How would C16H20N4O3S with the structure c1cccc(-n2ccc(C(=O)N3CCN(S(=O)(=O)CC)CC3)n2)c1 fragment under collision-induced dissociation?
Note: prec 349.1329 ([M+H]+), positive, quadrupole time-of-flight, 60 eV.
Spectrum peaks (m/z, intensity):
<pre>
77.039  6
89.039  18
115.041  2
116.050  81
142.053  41
144.045  2
171.056  100
</pre>
CCS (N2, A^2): 179.4
